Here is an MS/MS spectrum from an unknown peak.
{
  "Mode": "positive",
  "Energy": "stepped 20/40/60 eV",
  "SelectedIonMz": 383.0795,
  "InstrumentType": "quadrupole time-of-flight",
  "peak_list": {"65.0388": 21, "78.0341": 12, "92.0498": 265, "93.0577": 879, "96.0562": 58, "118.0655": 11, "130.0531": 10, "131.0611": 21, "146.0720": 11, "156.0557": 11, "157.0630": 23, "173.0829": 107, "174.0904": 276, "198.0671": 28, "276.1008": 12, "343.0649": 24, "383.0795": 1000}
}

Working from [M+H]+: M = 383.0795 - 1.0073 = 382.0722 Da.
Accurate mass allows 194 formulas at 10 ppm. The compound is C16H13F3N4O2S (+2.9 ppm, 11 rings plus double bonds).
How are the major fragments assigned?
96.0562 C4H6N3+, loss of C12H8F3NO2S
92.0498 C6H6N+, loss of C10H8F3N3O2S
These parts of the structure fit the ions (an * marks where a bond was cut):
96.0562 *Cn1ccc(N*)n1
92.0498 *Cc1ccccn1
With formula C16H13F3N4O2S, the structure that explains the spectrum is O=S(=O)(Nc1ccn(Cc2ccccn2)n1)c1ccccc1C(F)(F)F.
